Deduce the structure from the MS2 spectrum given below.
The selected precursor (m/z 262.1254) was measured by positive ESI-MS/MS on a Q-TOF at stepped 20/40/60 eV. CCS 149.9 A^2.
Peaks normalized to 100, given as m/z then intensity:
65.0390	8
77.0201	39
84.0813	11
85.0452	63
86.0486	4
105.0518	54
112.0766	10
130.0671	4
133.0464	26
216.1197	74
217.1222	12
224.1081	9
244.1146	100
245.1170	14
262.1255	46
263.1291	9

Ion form [M+H]+; neutral M computed as 262.1254 - 1.0073 = 261.1181.
Q: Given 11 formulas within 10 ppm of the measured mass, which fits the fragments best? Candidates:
C12H17F2NO3 +1.8 ppm, 92%
C6H18F2N5O2P +5.8 ppm, 70%
C15H16FNO2 +6.2 ppm, 72%
C12H20FNO2S -6.7 ppm, 62%
C10H14F3N5 -7.7 ppm, 57%
Since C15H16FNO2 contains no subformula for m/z 105.0518, and C12H17F2NO3 yields C5H7F2+, the latter is preferred.
In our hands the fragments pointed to C12H17F2NO3: +1.8 ppm, RDBE 4.
Identify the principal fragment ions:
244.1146 C12H16F2NO2+, loss of water (H2O)
216.1197 C11H16F2NO+, loss of formic acid (or H2O + CO) (CH2O2)
105.0518 C5H7F2+, loss of C7H11NO3
85.0452 C5H6F+, loss of C7H12FNO3
77.0201 C3H3F2+, loss of C9H15NO3
Substructures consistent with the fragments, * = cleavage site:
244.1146 *C(=O)C1CCCN(C(=O)C2(C(F)F)CCC2)C1
216.1197 *C1CCCN(C(=O)C2(C(F)F)CCC2)C1
105.0518 *C1(C(F)F)CCC1
What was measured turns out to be OC(=O)C1CCCN(C(=O)C2(C(F)F)CCC2)C1, i.e. C12H17F2NO3.
